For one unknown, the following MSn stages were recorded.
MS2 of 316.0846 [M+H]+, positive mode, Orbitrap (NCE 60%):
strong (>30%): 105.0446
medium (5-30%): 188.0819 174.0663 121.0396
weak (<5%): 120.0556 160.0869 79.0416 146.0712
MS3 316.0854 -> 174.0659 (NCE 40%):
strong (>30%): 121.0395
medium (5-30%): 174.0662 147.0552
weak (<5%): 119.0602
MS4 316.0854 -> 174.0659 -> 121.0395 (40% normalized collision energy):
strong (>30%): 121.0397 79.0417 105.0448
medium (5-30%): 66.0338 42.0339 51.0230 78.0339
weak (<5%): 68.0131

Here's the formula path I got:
C16H15ClN3O2+ -(C7H7ClO)-> C9H8N3O+ -(C3H3N)-> C6H5N2O+
Empirical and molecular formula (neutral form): C16H14ClN3O2
Structure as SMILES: CC(C)(Oc1ccc(Cl)cc1)c1nc(-c2ccncc2)no1
